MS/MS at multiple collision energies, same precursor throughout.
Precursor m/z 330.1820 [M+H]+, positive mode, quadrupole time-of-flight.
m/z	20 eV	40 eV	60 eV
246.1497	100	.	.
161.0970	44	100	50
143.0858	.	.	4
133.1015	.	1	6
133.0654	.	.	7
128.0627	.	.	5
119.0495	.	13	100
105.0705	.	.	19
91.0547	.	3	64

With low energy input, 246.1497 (C15H20NO2+) is the prominent product ion; with high energy input, 119.0495 (C8H7O+) is.
{"fragments": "246.1497 C15H20NO2+, 161.0970 C11H13O+, 119.0495 C8H7O+, 105.0705 C8H9+, 91.0547 C7H7+", "formula": "C18H23N3O3", "smiles": "CC1(C)Cc2cccc(CN3CC(O)CC3c3nnc(C)o3)c2O1"}
